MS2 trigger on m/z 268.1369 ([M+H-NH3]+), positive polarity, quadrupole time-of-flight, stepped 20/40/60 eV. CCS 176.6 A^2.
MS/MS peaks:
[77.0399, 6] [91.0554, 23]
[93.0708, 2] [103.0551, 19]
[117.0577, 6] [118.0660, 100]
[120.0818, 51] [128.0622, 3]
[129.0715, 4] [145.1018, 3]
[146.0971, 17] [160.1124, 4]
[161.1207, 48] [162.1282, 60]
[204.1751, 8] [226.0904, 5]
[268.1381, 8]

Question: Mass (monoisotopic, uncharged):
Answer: 284.1558
Question: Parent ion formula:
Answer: C14H22NO2S+
Question: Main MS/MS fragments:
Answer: 162.1282 C11H16N+; 161.1207 C11H15N+; 146.0971 C10H12N+; 120.0818 C8H10N+; 118.0660 C8H8N+; 103.0551 C8H7+; 91.0554 C7H7+; 77.0399 C6H5+
Question: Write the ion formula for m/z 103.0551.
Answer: C8H7+
Question: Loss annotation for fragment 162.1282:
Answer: C3H6O2S
Question: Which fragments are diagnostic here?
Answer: 91.0554 = benzyl/tropylium; 77.0399 = phenyl
Question: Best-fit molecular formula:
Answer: C14H24N2O2S
Question: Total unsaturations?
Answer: 4
Question: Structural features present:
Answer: primary amine; sulfonamide; benzene ring
Question: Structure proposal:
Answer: CCCS(=O)(=O)NCC(N)c1ccc(C(C)C)cc1
